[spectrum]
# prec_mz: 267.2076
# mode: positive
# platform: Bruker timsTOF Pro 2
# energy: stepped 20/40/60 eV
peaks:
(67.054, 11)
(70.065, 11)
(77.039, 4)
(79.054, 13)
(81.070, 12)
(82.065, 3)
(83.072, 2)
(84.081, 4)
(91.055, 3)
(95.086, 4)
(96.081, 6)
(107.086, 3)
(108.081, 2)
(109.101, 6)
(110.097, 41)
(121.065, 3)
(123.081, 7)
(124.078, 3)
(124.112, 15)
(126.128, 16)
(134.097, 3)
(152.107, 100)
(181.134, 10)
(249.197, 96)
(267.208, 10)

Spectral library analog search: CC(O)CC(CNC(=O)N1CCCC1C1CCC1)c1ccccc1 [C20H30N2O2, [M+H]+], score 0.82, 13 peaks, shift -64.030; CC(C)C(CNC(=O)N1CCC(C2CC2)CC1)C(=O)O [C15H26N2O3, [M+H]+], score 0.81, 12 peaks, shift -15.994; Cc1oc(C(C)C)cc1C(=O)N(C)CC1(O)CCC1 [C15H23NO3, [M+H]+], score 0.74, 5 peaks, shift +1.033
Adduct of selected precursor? [M+H]+
Which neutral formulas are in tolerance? C8H26N8S (+0.8 ppm), C15H26N2O2 (+3.4 ppm), C8H23FN8O (+9.2 ppm); 5 CHNOPSFCl formulas within 10 ppm
From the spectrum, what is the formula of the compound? C15H26N2O2
Key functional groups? alcohol; urea; piperidine
Resolved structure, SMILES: O=C(NCCC1(O)CCC1)N1CCCC(C2CC2)C1
